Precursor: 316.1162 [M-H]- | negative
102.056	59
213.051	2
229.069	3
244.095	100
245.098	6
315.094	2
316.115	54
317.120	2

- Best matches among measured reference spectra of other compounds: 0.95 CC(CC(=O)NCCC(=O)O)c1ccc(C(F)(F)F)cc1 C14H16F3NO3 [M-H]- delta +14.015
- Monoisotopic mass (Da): 317.1239
- Formula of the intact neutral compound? C15H18F3NO3
- Translate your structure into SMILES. CC(CC(=O)N(C)CCC(=O)O)c1cccc(C(F)(F)F)c1
- Instrument: Bruker timsTOF Pro 2
- Collision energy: 20 eV
- CCS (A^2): 180.8
